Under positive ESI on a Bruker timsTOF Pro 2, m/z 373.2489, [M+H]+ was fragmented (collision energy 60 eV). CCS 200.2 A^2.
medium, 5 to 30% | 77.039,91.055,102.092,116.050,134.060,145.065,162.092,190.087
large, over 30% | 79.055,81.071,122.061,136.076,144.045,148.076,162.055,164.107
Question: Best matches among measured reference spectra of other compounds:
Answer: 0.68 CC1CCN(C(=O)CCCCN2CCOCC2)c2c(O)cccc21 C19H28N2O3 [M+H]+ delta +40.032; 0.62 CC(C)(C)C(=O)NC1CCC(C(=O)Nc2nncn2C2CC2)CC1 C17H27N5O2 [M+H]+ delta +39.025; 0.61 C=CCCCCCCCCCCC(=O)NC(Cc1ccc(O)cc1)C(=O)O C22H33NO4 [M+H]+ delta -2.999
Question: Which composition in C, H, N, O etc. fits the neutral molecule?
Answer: C22H32N2O3
Question: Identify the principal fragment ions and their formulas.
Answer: 162.055 C9H8NO2+, 136.076 C8H10NO+, 81.071 C6H9+
Question: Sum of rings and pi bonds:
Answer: 8
Question: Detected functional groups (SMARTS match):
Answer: amide, phenol, benzene ring
Question: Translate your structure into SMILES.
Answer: CC1CCN(C(=O)C2CCC(NC(=O)C(C)(C)C)CC2)c2c(O)cccc21
